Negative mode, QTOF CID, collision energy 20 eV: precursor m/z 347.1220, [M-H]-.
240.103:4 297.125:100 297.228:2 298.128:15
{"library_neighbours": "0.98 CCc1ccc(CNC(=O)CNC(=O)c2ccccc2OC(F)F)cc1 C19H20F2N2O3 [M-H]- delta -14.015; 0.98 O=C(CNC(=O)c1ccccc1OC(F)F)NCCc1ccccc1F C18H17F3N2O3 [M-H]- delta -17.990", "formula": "C18H18F2N2O3", "precursor_ion": "C18H17F2N2O3-", "fragments": "297.125 C17H17N2O3-", "groups": "amide; benzene ring", "smiles": "C(=O)(CNC(=O)c1ccccc1OC(F)F)NCCc1ccccc1"}
